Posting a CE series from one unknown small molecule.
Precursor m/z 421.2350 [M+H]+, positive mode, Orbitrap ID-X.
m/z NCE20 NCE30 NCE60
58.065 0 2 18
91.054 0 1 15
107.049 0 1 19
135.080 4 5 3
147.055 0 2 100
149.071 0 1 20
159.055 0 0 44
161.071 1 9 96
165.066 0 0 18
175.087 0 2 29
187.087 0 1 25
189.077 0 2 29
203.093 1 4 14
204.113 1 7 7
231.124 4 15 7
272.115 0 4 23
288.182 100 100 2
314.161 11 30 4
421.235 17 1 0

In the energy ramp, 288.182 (C15H22N5O+) starts as the base peak and 147.055 (C8H7N2O+) ends as it.
- Identify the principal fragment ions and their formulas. 314.161 C16H20N5O2+, 288.182 C15H22N5O+, 272.115 C13H14N5O2+, 231.124 C12H15N4O+, 203.093 C10H11N4O+, 189.077 C9H9N4O+, 187.087 C11H11N2O+, 175.087 C10H11N2O+
- Empirical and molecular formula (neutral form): C23H28N6O2
- Output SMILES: CC(C)c1noc(-c2cccnc2N2CCCN(C(=O)NCc3ccccc3)CC2)n1
- Name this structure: N-BENZYL-4-{3-[3-(PROPAN-2-YL)-1,2,4-OXADIAZOL-5-YL]PYRIDIN-2-YL}-1,4-DIAZEPANE-1-CARBOXAMIDE
